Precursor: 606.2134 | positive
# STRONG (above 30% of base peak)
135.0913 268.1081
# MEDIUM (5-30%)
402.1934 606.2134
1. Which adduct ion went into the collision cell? [M+H]+
2. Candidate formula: C32H27F4N5O3
3. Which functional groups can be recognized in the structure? amide; benzene ring; pyridine; pyrimidine; trifluoromethyl; aryl fluoride
4. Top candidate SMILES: CCOc1ccc(-n2c(C(C)N(Cc3cccnc3)C(=O)Cc3ccc(F)c(C(F)(F)F)c3)nc3ncccc3c2=O)cc1
5. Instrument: Orbitrap ID-X
6. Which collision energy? 20% (normalized)
